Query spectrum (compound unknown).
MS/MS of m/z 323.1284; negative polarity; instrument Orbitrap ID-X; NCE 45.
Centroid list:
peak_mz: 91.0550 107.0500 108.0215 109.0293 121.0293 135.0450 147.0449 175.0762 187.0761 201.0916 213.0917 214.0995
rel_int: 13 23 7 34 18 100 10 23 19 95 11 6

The [M-H]- assignment implies a neutral mass of 323.1284 + 1.0073 = 324.1357 Da.
A 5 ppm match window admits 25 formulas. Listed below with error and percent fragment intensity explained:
C15H21ClN4O2 +1.2 ppm, 100%
C20H20O4 -1.5 ppm, 100%
C14H21N4O3P +1.7 ppm, 100%
Coverage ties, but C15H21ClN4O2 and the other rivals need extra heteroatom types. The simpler C20H20O4 is right (-1.5 ppm; RDBE 11).
Annotated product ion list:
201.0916 C13H13O2-, loss of C7H6O2
175.0762 C11H11O2-, loss of C9H8O2
135.0450 C8H7O2-, loss of C12H12O2
109.0293 C6H5O2-, loss of C14H14O2
107.0500 C7H7O-, loss of C13H12O3
Class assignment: Phenylpropanoids and polyketides > Isoflavonoids > Pyranoisoflavonoids
The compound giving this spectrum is Glabridin, C20H20O4, SMILES CC1(C)C=Cc2c(ccc3c2OCC(c2ccc(O)cc2O)C3)O1.
